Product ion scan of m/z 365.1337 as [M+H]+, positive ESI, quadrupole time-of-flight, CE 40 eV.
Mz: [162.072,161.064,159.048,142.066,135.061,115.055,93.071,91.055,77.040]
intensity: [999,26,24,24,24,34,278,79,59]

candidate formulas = C18H21FN2O3S (+2.0 ppm), C11H24ClF2N4O3P (+5.9 ppm), C9H20F3N6O4P (+7.8 ppm), C22H21O3P (+9.9 ppm); 115 CHNOPSFCl formulas within 10 ppm
formula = C18H21FN2O3S
fragments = 162.072 C10H9FN+
smiles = O=C(NCCc1c[nH]c2cc(F)ccc12)C1CC12CCS(=O)(=O)CC2
name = N-[2-(6-fluoro-1H-indol-3-yl)ethyl]-6,6-dioxo-6lambda6-thiaspiro[2.5]octane-1-carboxamide
